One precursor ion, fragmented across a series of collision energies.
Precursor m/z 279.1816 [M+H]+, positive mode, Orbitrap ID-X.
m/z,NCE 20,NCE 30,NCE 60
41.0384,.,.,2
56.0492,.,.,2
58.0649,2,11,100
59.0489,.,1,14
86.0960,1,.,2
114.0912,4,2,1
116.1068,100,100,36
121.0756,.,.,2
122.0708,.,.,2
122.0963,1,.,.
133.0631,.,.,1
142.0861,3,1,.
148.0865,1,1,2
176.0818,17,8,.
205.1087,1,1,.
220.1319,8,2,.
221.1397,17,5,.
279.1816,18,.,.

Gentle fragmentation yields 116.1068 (C6H14NO+) as the main ion, while stronger fragmentation makes 58.0649 (C3H8N+) the main ion.
Formula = C14H22N4O2
Smiles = C(C)(CO)N(CC)Cc1cc(-c2cnn(C)c2C)no1
